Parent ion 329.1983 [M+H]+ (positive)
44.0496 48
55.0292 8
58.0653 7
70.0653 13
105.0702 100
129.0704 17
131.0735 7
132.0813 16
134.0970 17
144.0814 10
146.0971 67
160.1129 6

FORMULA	C18H24N4O2
SMILES	CC(C)c1noc(CN2CCCNC(=O)C2Cc2ccccc2)n1
INSTRUMENT	Orbitrap ID-X
COLLISION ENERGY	NCE 60
